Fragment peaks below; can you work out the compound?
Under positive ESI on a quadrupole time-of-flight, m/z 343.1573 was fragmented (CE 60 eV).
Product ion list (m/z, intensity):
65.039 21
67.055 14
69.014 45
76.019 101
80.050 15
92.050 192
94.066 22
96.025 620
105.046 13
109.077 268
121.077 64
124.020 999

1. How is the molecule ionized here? [M+H]+
2. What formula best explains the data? C18H19FN4O2
3. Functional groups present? amide; pyridine; piperidine; aryl fluoride
4. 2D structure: Cc1ccc(NC(=O)C2CCCN(C(=O)c3ccncc3F)C2)nc1
